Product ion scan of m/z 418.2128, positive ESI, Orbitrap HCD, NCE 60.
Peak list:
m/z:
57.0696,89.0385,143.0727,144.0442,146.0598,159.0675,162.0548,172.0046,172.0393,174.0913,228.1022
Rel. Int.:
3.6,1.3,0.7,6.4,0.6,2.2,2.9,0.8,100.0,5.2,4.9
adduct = [M+H]+
formula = C25H27N3O3
smiles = COc1ccc2[nH]cc(CCNC(=O)c3cn(CC(C)C)c(=O)c4ccccc34)c2c1
